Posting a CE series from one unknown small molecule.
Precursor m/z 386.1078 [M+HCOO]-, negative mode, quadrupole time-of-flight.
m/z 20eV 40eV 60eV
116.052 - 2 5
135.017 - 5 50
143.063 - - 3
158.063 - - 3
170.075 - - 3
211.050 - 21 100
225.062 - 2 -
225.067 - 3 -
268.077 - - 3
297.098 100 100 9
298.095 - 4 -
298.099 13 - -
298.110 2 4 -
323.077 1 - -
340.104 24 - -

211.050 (C10H6F3N2-) becomes the base peak at high energy, while 297.098 (C13H12F3N4O-) holds that role at low energy.
Q: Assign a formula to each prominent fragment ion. 340.104 C14H13F3N5O2-; 297.098 C13H12F3N4O-; 211.050 C10H6F3N2-; 135.017 C4H2F3N2-. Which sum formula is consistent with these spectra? C14H14F3N5O2. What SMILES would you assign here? NC(=O)NCC(=O)NCc1ccc(-n2ccc(C(F)(F)F)n2)cc1. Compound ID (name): 2-(carbamoylamino)-N-({4-[3-(trifluoromethyl)-1H-pyrazol-1-yl]phenyl}methyl)acetamide.
